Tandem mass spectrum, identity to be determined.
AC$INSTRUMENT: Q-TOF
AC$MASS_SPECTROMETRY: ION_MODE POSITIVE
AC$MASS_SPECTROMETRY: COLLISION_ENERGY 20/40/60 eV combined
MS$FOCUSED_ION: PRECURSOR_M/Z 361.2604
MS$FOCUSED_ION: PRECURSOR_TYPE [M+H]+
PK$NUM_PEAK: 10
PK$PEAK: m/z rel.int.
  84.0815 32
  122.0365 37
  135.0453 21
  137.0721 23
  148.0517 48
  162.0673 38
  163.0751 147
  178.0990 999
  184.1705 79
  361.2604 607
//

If [M+H]+ is correct, the neutral compound is 361.2604 - 1.0073 = 360.2531 Da.
Formula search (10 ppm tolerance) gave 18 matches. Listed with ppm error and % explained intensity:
C13H32N10S -0.2 ppm, 94%
C17H33FN4O3 -1.5 ppm, 90%
C20H32N4O2 +1.7 ppm, 100%
C18H37N2O3P -2.9 ppm, 88%
C15H33ClN8 +4.0 ppm, 93%
The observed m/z 184.1705 matches C11H22NO+, which is contained in C20H32N4O2 and absent from C13H32N10S.
C20H32N4O2 was retained as the molecular formula: +1.7 ppm, RDBE 7, best fragment agreement.
Diagnostic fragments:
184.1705 C11H22NO+, loss of C9H11N3O
178.0990 C9H12N3O+, loss of C11H21NO
163.0751 C10H11O2+, loss of C10H22N4
162.0673 C8H8N3O+, loss of C12H25NO
148.0517 C7H6N3O+, loss of C13H27NO
122.0365 C5H4N3O+, loss of C15H29NO
84.0815 C5H10N+, loss of C15H23N3O2; tetrahydropyridinium (piperidine type)
Each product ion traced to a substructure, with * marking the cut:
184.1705 *N1CCC(OCC2CCCC2)CC1
178.0990 *C(=O)Nc1cnc(C(C)(C)C)nc1
122.0365 *C(=O)Nc1cnc(*)nc1
84.0815 *C1CCN(*)CC1
The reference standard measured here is N-(2-tert-butylpyrimidin-5-yl)-4-(cyclopentylmethoxy)piperidine-1-carboxamide, C20H32N4O2, CC(C)(C)c1ncc(NC(=O)N2CCC(OCC3CCCC3)CC2)cn1.
